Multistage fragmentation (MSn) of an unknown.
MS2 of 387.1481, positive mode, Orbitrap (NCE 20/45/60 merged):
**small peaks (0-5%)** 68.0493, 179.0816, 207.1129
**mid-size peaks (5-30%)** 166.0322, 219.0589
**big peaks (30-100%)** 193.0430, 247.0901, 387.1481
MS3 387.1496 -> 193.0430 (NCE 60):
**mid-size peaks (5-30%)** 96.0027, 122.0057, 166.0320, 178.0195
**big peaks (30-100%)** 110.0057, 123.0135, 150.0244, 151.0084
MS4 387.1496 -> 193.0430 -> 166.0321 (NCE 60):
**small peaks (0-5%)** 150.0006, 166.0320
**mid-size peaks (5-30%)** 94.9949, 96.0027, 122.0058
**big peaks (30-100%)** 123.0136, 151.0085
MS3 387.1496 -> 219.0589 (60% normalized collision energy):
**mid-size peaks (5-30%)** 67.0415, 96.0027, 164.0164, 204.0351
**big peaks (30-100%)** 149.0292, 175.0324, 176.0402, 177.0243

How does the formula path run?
C19H23N4O3S+ -(C10H14N2O2)-> C9H9N2OS+ -(CHN)-> C8H8NOS+
C19H23N4O3S+ -(C8H12N2O2)-> C11H11N2OS+
Identify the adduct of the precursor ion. [M+H]+. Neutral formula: C19H22N4O3S. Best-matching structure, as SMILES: COc1ccc2sc(N3CCC(N4CC(=O)N(C5CC5)C4=O)CC3)nc2c1.
